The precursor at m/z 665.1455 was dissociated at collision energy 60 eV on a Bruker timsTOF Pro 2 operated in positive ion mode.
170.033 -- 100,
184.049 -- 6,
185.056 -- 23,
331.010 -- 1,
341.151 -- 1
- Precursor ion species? [2M+Na]+
- Identify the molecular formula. C14H15N3O4S
- RDB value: 9
- Structural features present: lactam, sulfonamide, pyridine, furan
- Top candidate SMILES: Cc1cc(S(=O)(=O)N2c3ncccc3NC(=O)C2C)c(C)o1
- Can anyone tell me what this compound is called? 4-[(2,5-dimethylfuran-3-yl)sulfonyl]-3-methyl-1H,2H,3H,4H-pyrido[2,3-b]pyrazin-2-one
